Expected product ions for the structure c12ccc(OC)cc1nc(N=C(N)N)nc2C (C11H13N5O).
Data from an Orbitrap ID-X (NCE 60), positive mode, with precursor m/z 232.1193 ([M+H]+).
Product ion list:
S 30-100%: [173.071 [C10H9N2O+] 190.097 191.081]
M 5-30%: [130.053 [C8H6N2+] 146.060 147.079 158.047 [C9H6N2O+] 175.074 215.093 [C11H11N4O+]]
W 0-5%: [172.074 [C9H8N4+]]
